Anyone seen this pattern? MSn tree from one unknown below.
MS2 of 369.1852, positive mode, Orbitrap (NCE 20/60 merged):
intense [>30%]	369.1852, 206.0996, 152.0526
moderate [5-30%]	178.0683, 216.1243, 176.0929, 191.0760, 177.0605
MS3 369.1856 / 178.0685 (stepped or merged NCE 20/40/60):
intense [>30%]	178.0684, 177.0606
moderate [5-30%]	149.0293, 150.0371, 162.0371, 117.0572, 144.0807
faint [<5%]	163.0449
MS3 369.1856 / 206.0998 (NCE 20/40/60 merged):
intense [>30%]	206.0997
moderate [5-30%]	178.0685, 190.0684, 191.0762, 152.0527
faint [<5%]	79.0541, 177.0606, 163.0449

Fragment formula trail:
C19H25N6S+, minus C9H13N5 gives C10H12NS+
C19H25N6S+, minus C7H9N5 gives C12H16NS+
{"adduct": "[M+H]+", "formula": "C19H24N6S", "smiles": "c1(CC)cc(N2CCCC(c3nc4c(s3)CCCC4)C2)n2ncnc2n1"}
